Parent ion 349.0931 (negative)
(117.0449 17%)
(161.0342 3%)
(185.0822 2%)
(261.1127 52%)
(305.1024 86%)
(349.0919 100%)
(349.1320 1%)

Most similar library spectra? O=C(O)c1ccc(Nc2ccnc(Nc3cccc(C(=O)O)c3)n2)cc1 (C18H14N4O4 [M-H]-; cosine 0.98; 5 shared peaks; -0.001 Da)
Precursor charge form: [M-H]-
MONOISOTOPIC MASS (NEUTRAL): 350.1015
Formula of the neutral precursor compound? C18H14N4O4
Parent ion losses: CO2 (carbon dioxide) to 305.1024
Report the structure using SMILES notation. O=C(O)c1ccc(Nc2nccc(Nc3cccc(C(=O)O)c3)n2)cc1
Instrument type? Orbitrap ID-X
CE: NCE 20
